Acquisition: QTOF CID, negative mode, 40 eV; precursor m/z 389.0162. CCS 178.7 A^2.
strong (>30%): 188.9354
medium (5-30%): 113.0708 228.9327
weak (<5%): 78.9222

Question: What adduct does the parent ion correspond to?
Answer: [M+HCOO]-
Question: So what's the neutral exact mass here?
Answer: 344.0172
Question: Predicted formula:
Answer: C13H14BrFN2O3
Question: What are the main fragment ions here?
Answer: 228.9327 C8H3BrFO2-, 188.9354 C6H3BrFO-, 113.0708 C5H9N2O-
Question: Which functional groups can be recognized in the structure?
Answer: amide, benzene ring, pyrrolidine, aryl fluoride, aryl bromide
Question: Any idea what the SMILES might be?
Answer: NC(=O)C1CCN(C(=O)COc2ccc(Br)cc2F)C1
